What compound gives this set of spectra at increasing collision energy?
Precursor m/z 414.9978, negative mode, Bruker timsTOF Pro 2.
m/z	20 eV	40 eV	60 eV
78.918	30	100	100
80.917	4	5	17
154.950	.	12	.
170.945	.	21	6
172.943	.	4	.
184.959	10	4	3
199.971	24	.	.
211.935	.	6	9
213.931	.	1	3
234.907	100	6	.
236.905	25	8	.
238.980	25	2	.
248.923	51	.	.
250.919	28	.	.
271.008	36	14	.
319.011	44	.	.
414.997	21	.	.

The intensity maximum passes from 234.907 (C6H4BrO3S-) at low energy to 78.918 (Br-) at high energy.
Adduct: [M-H]-
Fragments: 248.923 C7H6BrO3S-, 234.907 C6H4BrO3S-, 170.945 C6H4BrO-, 154.950 C6H4Br-, 78.918 Br-
Formula: C15H17BrN2O5S
Smiles: C(C(=O)NCc1ccco1)N(C)S(=O)(=O)c1cc(Br)ccc1OC
